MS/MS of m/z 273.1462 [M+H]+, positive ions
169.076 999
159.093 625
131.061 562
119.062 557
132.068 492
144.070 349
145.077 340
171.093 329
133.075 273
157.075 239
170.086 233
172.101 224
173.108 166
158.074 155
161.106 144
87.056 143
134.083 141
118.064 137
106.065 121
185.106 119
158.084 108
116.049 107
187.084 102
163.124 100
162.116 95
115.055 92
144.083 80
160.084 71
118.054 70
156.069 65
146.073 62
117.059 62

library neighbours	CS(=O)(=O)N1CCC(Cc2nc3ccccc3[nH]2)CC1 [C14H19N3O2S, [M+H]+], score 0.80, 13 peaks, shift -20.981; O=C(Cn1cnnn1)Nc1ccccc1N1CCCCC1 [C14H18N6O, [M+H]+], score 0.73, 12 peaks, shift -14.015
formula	C13H16N6O
smiles	n1nncn1CC(=O)Nc1ccccc1N1CCCC1
instrument	Bruker timsTOF Pro 2
collision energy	40 eV
ccs	159.7
